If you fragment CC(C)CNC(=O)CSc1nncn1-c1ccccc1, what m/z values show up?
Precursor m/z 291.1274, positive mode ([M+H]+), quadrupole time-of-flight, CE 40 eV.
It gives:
strong (>30%): 190.044 218.039
medium (5-30%): 128.050 132.069 136.022 146.070 163.033 176.029 177.036 217.055
weak (<5%): 90.001 119.061 129.045 131.061 157.064 161.017
